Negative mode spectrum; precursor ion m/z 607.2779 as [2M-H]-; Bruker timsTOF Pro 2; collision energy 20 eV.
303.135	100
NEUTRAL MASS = 304.1423
FORMULA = C16H20N2O4
